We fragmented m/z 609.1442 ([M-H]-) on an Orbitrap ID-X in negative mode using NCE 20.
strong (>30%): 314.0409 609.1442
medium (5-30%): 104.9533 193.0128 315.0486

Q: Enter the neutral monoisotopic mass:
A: 610.1534
Q: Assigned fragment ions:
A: 315.0486 C16H11O7-; 314.0409 C16H10O7-
Q: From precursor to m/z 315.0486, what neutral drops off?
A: C11H18O9
Q: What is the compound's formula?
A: C27H30O16
Q: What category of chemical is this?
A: Flavonoids / Flavonoid glycosides
Q: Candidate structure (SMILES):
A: COc1cc(O)c2c(=O)c(OC3OC(CO)C(O)C(O)C3OC3OCC(O)C(O)C3O)c(-c3ccc(O)c(O)c3)oc2c1
